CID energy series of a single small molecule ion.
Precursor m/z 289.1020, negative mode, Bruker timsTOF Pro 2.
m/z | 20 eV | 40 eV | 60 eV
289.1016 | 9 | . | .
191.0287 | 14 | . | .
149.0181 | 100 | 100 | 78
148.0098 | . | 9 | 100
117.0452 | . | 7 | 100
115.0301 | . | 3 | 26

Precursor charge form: [M-H]-
Molecular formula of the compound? C15H18N2O2S
Any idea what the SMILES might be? O=C(CC1(O)CCCCC1)Nc1ccc2sncc2c1
